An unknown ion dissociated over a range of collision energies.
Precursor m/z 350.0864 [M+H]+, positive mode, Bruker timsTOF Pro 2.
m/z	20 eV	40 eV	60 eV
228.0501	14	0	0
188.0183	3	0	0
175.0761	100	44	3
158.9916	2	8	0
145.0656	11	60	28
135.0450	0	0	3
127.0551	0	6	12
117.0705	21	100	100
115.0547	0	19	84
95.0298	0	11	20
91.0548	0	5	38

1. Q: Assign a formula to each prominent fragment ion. 228.0501 C10H11FNO2S+, 115.0547 C9H7+, 95.0298 C6H4F+, 91.0548 C7H7+
2. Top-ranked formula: C17H16FNO4S
3. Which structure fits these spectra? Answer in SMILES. O=S(=O)(c1cccc(F)c1)N1CCCC1c1ccc2c(c1)OCO2
